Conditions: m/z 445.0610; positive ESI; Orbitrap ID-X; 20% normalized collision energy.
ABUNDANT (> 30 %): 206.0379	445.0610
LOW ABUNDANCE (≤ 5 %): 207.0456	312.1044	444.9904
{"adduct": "[M+H]+", "formula": "C17H15F3N4O3S2", "precursor_ion": "C17H16F3N4O3S2+", "fragments": "312.1044 C16H16N4OS+; 206.0379 C9H8N3OS+", "rdbe": "11", "smiles": "Cc1nnc2sc(C(=O)NCc3ccc(S(=O)(=O)C(F)(F)F)cc3)c(N)c2c1C"}
